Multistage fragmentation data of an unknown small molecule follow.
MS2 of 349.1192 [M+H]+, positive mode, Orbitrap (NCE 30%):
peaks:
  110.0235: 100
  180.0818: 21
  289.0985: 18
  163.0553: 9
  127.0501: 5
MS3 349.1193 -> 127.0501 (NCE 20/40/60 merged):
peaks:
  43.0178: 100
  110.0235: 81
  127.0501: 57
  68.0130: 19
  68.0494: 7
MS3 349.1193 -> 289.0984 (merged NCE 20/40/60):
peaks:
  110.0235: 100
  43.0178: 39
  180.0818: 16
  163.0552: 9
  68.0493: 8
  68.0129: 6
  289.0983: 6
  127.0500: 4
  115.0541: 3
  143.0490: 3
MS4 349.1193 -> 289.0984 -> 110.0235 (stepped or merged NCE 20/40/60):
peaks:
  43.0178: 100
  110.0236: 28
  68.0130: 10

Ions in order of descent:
C17H18FN2O5+ -(C12H11FO3)-> C5H7N2O2+
C17H18FN2O5+ -(C2H4O2)-> C15H14FN2O3+ -(C10H10FNO)-> C5H4NO2+
1. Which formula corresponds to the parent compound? C17H17FN2O5
2. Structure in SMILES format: COC(=O)C1CC(Oc2ccccc2F)CN1C(=O)c1cc(C)on1
